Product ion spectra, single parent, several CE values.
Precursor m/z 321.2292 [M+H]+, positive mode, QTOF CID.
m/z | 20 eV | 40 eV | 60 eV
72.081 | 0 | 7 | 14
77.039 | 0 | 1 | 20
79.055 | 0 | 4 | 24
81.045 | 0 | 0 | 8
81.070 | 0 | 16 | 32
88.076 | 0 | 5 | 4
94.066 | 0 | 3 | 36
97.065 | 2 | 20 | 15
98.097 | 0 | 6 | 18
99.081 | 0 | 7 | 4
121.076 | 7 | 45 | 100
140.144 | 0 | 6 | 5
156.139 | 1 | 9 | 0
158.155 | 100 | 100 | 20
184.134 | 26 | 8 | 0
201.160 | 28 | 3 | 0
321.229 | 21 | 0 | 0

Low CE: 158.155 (C9H20NO+) most intense. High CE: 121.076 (C7H9N2+) most intense.
{"fragments": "201.160 C10H21N2O2+; 184.134 C10H18NO2+; 158.155 C9H20NO+; 121.076 C7H9N2+; 98.097 C6H12N+; 97.065 C6H9O+; 94.066 C6H8N+; 81.070 C6H9+", "formula": "C17H28N4O2", "smiles": "C1CCCOC1CN(CCC)C(=O)NC1CCCc2cn[nH]c21"}
